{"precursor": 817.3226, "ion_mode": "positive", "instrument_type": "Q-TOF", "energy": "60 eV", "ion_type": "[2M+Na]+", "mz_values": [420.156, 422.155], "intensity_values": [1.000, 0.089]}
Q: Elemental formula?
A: C20H28ClNO5
